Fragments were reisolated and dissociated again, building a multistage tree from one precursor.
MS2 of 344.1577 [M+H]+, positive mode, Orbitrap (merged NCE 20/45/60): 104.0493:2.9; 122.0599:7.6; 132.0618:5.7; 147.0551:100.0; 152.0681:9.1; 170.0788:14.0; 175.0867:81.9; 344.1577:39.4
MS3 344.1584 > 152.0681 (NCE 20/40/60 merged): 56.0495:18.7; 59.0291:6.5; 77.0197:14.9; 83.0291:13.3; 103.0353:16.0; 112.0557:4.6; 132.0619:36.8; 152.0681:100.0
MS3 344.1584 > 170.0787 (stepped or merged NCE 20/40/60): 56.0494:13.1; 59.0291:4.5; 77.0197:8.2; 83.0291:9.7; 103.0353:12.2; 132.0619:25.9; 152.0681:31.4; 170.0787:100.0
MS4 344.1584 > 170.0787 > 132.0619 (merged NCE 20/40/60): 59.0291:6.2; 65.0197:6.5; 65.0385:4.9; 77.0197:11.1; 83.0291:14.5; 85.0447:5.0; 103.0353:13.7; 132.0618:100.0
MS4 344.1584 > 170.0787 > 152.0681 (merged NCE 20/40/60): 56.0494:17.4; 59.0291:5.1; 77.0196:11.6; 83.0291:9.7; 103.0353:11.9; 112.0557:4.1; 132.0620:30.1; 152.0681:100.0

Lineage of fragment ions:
C16H21F3N3O2+ -(C10H12N2O2)-> C6H9F3N+
C16H21F3N3O2+ -(C10H10N2O)-> C6H11F3NO+ -(FH3O)-> C6H8F2N+
C16H21F3N3O2+ -(C10H10N2O)-> C6H11F3NO+ -(H2O)-> C6H9F3N+
FORMULA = C16H20F3N3O2
SMILES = O=C(Nc1ccc(C2CCC2)cn1)N1CCC(O)(C(F)(F)F)CC1
